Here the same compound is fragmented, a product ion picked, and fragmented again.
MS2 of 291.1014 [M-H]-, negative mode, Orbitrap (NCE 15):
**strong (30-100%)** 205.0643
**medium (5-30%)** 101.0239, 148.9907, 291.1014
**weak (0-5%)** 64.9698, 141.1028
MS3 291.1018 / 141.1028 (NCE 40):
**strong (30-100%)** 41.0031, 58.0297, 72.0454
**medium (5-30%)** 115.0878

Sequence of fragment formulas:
C11H19N2O5S-, minus C4H6O4S gives C7H13N2O-
Formula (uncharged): C11H20N2O5S. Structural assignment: CC(=O)N1CCCN(S(=O)(=O)CCCC(=O)O)CC1.
